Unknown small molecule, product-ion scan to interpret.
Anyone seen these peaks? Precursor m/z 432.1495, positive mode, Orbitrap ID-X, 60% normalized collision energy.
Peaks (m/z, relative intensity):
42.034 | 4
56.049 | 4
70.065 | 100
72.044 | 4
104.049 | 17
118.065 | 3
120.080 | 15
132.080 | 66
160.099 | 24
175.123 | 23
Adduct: [M+H]+
Formula: C20H19F6N3O
Groups: amide; tertiary amine; aniline nitrogen; benzene ring; piperazine; trifluoromethyl
Smiles: c1ccccc1N1CCN(CC(=O)Nc2cc(C(F)(F)F)cc(C(F)(F)F)c2)CC1
